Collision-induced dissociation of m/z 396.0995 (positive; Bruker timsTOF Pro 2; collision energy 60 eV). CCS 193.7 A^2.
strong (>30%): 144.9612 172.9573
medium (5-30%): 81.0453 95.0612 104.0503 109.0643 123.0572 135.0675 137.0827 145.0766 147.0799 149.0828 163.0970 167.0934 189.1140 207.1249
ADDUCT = [M+H]+
FORMULA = C17H19Cl2N5O2
SMILES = CNc1cc(N2CC(O)CC2CNC(=O)c2cc(Cl)ccc2Cl)ncn1
